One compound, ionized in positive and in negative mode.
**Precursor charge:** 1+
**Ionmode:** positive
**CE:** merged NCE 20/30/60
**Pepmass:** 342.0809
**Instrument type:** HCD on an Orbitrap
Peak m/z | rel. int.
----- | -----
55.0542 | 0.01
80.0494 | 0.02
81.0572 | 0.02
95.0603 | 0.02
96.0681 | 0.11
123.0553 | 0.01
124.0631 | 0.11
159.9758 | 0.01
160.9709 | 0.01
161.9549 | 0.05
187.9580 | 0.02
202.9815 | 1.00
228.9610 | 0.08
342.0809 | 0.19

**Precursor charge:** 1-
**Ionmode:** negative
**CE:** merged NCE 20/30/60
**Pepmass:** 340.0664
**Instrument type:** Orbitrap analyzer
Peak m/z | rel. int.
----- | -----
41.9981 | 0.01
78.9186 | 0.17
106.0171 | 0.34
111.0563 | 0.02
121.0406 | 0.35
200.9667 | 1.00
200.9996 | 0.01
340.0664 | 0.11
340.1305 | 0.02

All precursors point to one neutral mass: 341.0736 from 342.0809 as [M+H]+, 341.0737 from 340.0664 as [M-H]-.
Neutral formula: C14H20BrN3O2. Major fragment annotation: from the [M-H]- precursor, 200.9667 C6H6BrN2O-, 121.0406 C6H5N2O-, 78.9186 Br-. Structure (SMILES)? CC(C)C1(CNC(=O)Nc2cc(=O)n(C)cc2Br)CC1. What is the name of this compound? 1-(5-bromo-1-methyl-2-oxo-1,2-dihydropyridin-4-yl)-3-{[1-(propan-2-yl)cyclopropyl]methyl}urea.
